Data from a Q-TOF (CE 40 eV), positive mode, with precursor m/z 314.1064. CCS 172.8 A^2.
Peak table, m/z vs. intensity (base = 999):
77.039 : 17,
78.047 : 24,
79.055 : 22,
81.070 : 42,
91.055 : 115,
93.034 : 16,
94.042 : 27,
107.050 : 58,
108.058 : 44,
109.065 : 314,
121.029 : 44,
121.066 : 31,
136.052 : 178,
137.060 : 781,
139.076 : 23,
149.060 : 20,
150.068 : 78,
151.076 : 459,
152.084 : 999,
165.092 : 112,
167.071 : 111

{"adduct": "[M+H]+", "neutral_mass": "313.0984", "precursor_ion": "C14H20NO5S+", "fragments": "152.084 C9H12O2+; 151.076 C9H11O2+; 150.068 C9H10O2+; 137.060 C8H9O2+; 136.052 C8H8O2+; 109.065 C7H9O+; 107.050 C7H7O+; 91.055 C7H7+", "formula": "C14H19NO5S", "rdbe": "6", "groups": "amide, methoxy, benzene ring", "smiles": "c1(OC)cc(C)c(S(=O)(=O)CC(=O)NC2CC2)cc1OC"}
